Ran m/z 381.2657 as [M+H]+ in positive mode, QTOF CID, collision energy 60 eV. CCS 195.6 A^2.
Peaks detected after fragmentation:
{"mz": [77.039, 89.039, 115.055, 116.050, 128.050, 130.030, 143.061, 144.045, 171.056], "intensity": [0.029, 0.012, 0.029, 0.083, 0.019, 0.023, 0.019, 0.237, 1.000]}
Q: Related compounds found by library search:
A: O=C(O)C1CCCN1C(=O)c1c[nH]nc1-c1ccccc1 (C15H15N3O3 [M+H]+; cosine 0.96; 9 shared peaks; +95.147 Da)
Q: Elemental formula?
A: C23H32N4O
Q: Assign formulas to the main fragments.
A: 171.056 C10H7N2O+; 144.045 C9H6NO+; 116.050 C8H6N+
Q: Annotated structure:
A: c1ccc(-c2c(C(=O)N3CCC(N(CC)CC)C3)cnn2C2CCCC2)cc1
Q: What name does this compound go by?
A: 1-(1-cyclopentyl-5-phenyl-1H-pyrazole-4-carbonyl)-N,N-diethylpyrrolidin-3-amine
